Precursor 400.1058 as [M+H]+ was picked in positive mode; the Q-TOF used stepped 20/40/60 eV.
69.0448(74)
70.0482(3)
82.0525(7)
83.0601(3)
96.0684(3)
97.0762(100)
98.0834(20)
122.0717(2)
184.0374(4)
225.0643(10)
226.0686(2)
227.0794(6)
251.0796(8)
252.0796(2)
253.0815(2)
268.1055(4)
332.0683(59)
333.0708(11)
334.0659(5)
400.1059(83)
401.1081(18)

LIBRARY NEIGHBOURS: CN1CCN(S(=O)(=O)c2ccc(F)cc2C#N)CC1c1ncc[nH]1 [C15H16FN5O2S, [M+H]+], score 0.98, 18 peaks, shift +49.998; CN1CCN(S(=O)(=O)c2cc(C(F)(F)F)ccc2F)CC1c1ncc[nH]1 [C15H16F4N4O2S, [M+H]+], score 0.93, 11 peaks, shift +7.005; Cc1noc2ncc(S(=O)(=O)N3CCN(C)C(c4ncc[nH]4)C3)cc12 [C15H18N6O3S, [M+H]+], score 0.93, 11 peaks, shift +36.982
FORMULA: C16H16F3N5O2S
SMILES: c1cc(C(F)(F)F)cc(C#N)c1S(=O)(=O)N1CCN(C)C(c2ncc[nH]2)C1
